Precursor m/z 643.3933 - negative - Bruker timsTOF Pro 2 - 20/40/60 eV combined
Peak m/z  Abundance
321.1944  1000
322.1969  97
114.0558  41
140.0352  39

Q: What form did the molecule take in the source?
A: [2M-H]-
Q: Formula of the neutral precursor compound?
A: C16H26N4O3
Q: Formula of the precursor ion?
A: C32H51N8O6-
Q: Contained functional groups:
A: carboxylic acid, urea, pyrazole
Q: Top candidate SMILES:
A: CC(C)Cn1ncc(NC(=O)NC2CC(C(=O)O)C2)c1C(C)C
